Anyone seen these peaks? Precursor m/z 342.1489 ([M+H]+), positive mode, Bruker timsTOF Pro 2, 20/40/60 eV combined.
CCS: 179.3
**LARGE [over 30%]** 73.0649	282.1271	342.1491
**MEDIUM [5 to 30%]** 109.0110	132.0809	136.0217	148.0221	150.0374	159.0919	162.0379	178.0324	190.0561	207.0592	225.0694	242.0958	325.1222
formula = C15H23N3O4S
name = 2-[4-(2-methoxybutanoyl)piperazin-1-yl]benzene-1-sulfonamide
smiles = CCC(OC)C(=O)N1CCN(c2ccccc2S(N)(=O)=O)CC1
